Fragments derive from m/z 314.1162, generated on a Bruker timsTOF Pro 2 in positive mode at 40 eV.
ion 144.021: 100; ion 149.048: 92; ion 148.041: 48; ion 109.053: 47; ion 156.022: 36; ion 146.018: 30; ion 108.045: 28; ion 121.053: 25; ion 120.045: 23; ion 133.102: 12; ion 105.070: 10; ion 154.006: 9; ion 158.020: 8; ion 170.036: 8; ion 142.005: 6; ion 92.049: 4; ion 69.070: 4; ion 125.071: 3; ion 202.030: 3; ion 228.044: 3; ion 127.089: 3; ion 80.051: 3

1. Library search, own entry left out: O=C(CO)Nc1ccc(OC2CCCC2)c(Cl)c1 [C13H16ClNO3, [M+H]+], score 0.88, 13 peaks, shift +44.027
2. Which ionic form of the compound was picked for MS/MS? [M+H]+
3. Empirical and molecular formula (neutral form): C15H20ClNO4
4. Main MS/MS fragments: 156.022 C7H7ClNO+, 149.048 C8H7NO2+, 148.041 C8H6NO2+, 144.021 C6H7ClNO+, 108.045 C6H6NO+
5. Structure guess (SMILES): O=C(COCCO)Nc1ccc(OC2CCCC2)c(Cl)c1
